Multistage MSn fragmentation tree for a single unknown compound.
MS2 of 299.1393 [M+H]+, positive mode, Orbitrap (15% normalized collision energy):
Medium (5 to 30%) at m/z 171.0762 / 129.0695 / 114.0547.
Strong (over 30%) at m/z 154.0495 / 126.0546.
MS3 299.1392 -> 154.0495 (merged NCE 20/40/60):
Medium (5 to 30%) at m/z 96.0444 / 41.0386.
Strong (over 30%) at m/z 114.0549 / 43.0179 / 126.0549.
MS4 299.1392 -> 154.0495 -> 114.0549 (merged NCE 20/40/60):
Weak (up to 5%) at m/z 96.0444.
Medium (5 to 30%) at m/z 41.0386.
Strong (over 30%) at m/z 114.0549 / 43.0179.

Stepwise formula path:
C17H19N2O3+ -(C10H11N)-> C7H8NO3+ -(C2O)-> C5H8NO2+
What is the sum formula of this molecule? C17H18N2O3
Compound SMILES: Cc1cc(COCC(=O)N2C3CCC2c2ccccc23)no1
